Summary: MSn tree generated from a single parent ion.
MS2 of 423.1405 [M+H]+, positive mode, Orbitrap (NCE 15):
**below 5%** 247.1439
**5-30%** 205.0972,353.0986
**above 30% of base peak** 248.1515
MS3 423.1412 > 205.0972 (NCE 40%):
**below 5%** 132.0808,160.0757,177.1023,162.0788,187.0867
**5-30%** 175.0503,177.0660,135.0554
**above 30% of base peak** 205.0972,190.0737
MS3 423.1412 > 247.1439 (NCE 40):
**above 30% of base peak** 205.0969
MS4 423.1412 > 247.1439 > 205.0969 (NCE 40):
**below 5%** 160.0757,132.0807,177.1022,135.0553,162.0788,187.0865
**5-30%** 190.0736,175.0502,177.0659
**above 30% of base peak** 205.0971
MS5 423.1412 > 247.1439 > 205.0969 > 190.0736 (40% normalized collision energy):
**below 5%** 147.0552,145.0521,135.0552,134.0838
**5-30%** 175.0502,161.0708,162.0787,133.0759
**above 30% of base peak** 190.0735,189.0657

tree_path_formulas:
C20H27N2O4S2+ -(C9H14O2S2)-> C11H13N2O2+
C20H27N2O4S2+ -(C6H8O2S2)-> C14H19N2O2+ -(C3H6)-> C11H13N2O2+ -(CH3)-> C10H10N2O2+
FORMULA	C20H26N2O4S2
SMILES	N(c1ccc2c(c1)N(CCC)C(=O)C(C)(C)CO2)S(=O)(=O)c1ccc(CC)s1
